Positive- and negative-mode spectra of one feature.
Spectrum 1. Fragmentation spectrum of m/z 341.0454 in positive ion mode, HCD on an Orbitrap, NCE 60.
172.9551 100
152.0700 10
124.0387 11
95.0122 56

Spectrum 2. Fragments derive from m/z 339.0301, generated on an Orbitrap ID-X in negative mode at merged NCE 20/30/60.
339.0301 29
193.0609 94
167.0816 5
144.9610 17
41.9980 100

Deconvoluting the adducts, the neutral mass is 340.0381 from 341.0454 as [M+H]+, 340.0374 from 339.0301 as [M-H]-.
Formula	C15H14Cl2N2O3
Fragments	from the [M-H]- precursor, 193.0609 C9H9N2O3-; 167.0816 C8H11N2O2-; 144.9610 C6H3Cl2-; 41.9980 CNO-
Smiles	O=C(NCCCNC(=O)c1cc(Cl)ccc1Cl)c1ccco1
